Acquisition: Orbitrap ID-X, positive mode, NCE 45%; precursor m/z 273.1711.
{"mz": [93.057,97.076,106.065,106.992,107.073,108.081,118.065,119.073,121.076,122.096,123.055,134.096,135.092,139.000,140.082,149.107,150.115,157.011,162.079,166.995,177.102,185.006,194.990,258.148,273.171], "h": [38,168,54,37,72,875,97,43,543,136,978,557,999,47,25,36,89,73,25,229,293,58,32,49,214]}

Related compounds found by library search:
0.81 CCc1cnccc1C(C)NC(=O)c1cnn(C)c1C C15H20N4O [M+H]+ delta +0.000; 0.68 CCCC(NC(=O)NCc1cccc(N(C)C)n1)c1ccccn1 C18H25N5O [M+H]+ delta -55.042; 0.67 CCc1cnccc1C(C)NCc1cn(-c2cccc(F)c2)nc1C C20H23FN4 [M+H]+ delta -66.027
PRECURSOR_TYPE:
[M+H]+
What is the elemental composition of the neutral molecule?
C15H20N4O
Precursor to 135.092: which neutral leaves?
C7H10N2O
Calc. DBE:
8
What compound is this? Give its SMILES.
CCc1cnccc1C(C)NC(=O)c1cc(C)nn1C
